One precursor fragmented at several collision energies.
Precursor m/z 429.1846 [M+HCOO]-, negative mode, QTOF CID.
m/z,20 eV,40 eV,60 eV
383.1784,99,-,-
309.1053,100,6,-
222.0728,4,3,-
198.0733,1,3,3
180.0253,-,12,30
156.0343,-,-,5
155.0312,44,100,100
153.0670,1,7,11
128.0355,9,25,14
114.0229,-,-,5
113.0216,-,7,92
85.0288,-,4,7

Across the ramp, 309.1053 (C15H15F2N2O3-) is the base peak at the low end and 155.0312 (C8H5F2O-) at the high end.
fragments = 383.1784 C19H25F2N2O4-; 309.1053 C15H15F2N2O3-; 155.0312 C8H5F2O-; 153.0670 C7H9N2O2-; 128.0355 C5H6NO3-; 113.0216 C6H3F2-
formula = C19H26F2N2O4
name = tert-butyl N-{1-[2-(3,4-difluorophenyl)morpholin-4-yl]-2-methyl-1-oxopropan-2-yl}carbamate
smiles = CC(C)(C)OC(=O)NC(C)(C)C(=O)N1CCOC(c2ccc(F)c(F)c2)C1
